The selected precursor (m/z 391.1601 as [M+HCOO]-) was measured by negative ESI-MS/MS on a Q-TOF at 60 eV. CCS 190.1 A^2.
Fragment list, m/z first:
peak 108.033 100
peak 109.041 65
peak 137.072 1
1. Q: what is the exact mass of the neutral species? 346.1617
2. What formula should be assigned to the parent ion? C16H22F3N4O4-
3. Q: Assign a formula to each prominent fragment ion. 109.041 C5H5N2O-, 108.033 C5H4N2O-
4. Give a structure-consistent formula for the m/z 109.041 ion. C5H5N2O-
5. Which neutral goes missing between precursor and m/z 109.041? C11H17F3N2O3
6. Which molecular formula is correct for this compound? C15H21F3N4O2
7. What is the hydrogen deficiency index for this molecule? 6
8. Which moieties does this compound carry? tertiary amine; urea; pyridine; pyrrolidine; trifluoromethyl
9. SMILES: CCOc1ncccc1NC(=O)NCC1CCN(CC(F)(F)F)C1
